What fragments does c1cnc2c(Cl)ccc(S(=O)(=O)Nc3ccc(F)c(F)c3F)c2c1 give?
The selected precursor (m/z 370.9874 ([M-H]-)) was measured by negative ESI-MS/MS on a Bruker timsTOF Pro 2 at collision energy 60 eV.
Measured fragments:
74.003; 9 | 86.003; 7 | 105.002; 75 | 106.009; 15 | 125.009; 93 | 142.030; 8 |
145.015; 7 | 146.022; 100 | 178.007; 8 | 231.036; 9 | 251.042; 59 | 287.019; 20
